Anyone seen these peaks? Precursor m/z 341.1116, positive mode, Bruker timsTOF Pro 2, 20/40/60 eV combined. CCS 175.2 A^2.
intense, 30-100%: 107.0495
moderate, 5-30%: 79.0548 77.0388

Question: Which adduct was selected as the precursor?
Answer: [M+H]+
Question: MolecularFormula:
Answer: C16H15F3N2O3
Question: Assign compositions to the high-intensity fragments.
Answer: 107.0495 C7H7O+, 77.0388 C6H5+
Question: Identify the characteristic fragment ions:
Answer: 77.0388 = phenyl
Question: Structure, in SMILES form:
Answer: CN(Cc1cccc(O)c1)C(=O)c1cccc(OCC(F)(F)F)n1
